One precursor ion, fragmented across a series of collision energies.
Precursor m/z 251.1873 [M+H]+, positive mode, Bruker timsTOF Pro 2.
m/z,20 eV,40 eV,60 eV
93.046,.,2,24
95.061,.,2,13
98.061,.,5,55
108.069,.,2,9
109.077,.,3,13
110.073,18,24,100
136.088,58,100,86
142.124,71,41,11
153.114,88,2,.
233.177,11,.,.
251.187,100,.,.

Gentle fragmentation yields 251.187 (C13H23N4O+) as the main ion, while stronger fragmentation makes 110.073 (C5H8N3+) the main ion.
FRAGMENTS: 233.177 C13H21N4+, 153.114 C7H13N4+, 142.124 C8H16NO+, 136.088 C7H10N3+, 110.073 C5H8N3+, 109.077 C6H9N2+, 98.061 C5H8NO+, 95.061 C5H7N2+
FORMULA: C13H22N4O
NAME: 2-ethyl-N-{2-[(6-methylpyridazin-3-yl)amino]ethyl}butanamide
SMILES: CCC(CC)C(=O)NCCNc1ccc(C)nn1
